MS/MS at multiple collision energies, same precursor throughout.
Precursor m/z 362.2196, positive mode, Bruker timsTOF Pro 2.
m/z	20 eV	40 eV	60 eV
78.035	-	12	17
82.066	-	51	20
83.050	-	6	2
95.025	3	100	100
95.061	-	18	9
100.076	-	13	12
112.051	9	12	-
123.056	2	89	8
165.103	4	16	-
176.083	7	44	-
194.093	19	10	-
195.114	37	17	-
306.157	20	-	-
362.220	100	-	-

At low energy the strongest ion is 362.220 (C18H28N5O3+), but at high energy 95.025 (C4H3N2O+) outgrows it.
Question: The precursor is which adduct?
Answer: [M+H]+
Question: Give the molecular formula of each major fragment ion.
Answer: 306.157 C14H20N5O3+, 195.114 C10H15N2O2+, 194.093 C9H12N3O2+, 176.083 C9H10N3O+, 165.103 C9H13N2O+, 123.056 C6H7N2O+, 112.051 C4H6N3O+, 100.076 C5H10NO+
Question: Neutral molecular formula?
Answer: C18H27N5O3
Question: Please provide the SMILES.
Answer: CC(C)Cn1nccc1C(=O)NC1(c2nc(C(C)C)no2)CCOCC1
Question: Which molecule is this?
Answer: 1-(2-methylpropyl)-N-{4-[3-(propan-2-yl)-1,2,4-oxadiazol-5-yl]oxan-4-yl}-1H-pyrazole-5-carboxamide
